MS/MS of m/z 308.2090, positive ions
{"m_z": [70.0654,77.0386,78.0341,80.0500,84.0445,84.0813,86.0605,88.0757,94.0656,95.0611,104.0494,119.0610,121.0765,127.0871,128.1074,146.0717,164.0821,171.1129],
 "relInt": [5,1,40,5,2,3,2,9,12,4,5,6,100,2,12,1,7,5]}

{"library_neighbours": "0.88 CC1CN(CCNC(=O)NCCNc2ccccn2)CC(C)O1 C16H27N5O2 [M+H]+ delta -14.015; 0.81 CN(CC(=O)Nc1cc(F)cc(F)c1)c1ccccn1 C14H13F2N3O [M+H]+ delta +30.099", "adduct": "[M+H]+", "formula": "C15H25N5O2", "smiles": "c1(NCCNC(=O)NCC(C)N2CCOCC2)ccccn1", "instrument": "Bruker timsTOF Pro 2", "collision_energy": "60 eV", "ccs": "173.5"}
